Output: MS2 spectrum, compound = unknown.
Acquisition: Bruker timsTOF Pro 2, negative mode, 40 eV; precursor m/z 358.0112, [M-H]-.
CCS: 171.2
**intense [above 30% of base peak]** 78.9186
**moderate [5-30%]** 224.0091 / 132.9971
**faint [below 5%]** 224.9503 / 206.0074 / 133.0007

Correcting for [M-H]-, the parent compound comes out at 358.0112 + 1.0073 = 359.0185 Da.
Elemental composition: C14H18BrNO3S, -1.7 ppm, RDBE 6.
Diagnostic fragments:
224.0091 C10H11BrN-, loss of C4H6O3S
132.9971 C4H5O3S-, loss of C10H12BrN
78.9186 Br-, loss of C14H17NO3S; bromide
Substructures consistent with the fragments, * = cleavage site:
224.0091 *N1CCCc2ccc(Br)c(C)c21
132.9971 *C(=O)C(C)S(C)(=O)=O
Best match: N1(C(=O)C(C)S(C)(=O)=O)CCCc2ccc(Br)c(C)c21 [C14H18BrNO3S]
